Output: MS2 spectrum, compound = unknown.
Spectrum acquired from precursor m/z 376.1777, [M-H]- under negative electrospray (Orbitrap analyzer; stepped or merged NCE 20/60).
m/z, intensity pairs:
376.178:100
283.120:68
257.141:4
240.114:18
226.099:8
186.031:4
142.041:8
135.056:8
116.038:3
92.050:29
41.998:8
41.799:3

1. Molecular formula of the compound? C21H23N5O2
2. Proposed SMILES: O=C(c1ccc2nc[nH]c2c1)N1CCC(Cn2nc3c(cc2=O)CCC3)CC1
